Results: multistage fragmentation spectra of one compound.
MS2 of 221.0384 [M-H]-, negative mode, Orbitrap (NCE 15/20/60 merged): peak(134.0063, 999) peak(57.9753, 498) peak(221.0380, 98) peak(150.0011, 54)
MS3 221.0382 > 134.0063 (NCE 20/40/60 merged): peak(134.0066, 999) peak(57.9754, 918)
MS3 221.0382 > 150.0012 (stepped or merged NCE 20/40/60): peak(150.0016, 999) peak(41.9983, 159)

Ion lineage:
C10H9N2O2S- -(C3H5NO2)-> C7H4NS-
Formula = C10H10N2O2S
Smiles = CN(CC(=O)O)c1nc2ccccc2s1
